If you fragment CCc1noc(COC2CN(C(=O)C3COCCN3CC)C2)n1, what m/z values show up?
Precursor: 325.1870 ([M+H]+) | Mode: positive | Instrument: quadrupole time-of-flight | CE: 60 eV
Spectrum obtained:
[84.0811, 60] [C5H10N+]
[85.0524, 3]
[86.0602, 4] [C4H8NO+]
[86.0967, 17] [C5H12N+]
[114.0922, 100] [C6H12NO+]
